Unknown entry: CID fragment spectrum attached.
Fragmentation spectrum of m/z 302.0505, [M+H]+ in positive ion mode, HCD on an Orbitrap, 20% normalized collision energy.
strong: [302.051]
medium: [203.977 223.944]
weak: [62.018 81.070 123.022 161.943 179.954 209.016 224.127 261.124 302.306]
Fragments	203.977 C5H7BrN3O+
Formula	C11H16BrN3O2
Smiles	Cn1ncc(NC2CCC(O)CC2)c(Br)c1=O
